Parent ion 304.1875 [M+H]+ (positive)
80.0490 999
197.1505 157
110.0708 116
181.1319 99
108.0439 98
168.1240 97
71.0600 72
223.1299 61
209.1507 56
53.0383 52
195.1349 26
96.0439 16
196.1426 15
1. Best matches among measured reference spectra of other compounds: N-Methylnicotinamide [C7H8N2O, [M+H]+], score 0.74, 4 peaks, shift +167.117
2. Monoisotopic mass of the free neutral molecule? 303.1808
3. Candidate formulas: C14H29N3S2 (-0.2 ppm), C14H21N7O (-1.8 ppm), C16H24F3NO (-2.6 ppm); 7 CHNOPSFCl formulas within 5 ppm
4. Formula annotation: C14H21N7O
5. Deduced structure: CN(C)c1nc(CNC(=O)Cn2cccc2)nc(N(C)C)n1
6. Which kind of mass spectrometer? Orbitrap ID-X
7. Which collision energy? 60% (normalized)
